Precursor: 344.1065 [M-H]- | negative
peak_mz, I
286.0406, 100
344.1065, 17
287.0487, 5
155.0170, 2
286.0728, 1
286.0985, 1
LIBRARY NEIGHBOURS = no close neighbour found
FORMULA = C17H19N3O3S
SMILES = Cc1ccc(S(=O)(=O)Nc2ccc3onc(CN(C)C)c3c2)cc1
INSTRUMENT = Orbitrap ID-X
COLLISION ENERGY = 15% (normalized)
